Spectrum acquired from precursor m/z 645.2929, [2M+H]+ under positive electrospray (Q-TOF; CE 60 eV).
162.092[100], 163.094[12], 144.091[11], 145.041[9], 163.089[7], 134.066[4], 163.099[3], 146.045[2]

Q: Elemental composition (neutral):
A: C18H18N4O2
Q: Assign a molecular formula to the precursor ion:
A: C36H37N8O4+
Q: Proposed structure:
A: O=C(NC1CCCOC1c1ccncc1)c1cn2ccccc2n1
